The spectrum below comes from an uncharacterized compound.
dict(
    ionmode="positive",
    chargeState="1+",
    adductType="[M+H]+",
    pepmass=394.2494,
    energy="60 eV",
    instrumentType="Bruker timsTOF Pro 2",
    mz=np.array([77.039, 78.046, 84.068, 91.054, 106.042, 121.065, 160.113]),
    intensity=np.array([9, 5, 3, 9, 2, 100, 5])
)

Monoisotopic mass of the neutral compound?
393.2416
Fragment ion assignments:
160.113 C11H14N+, 121.065 C8H9O+, 91.054 C7H7+, 84.068 C4H8N2+, 78.046 C6H6+, 77.039 C6H5+
Annotate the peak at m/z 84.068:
C4H8N2+
Identify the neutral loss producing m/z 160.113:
C13H18N2O2
Substructure-indicative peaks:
121.065 = methoxybenzyl; 91.054 = benzyl/tropylium; 77.039 = phenyl
Which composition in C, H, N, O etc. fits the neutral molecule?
C24H31N3O2
SMILES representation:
COc1ccc(CN2CCN(C(C(=O)N3CCCC3)c3ccccc3)CC2)cc1
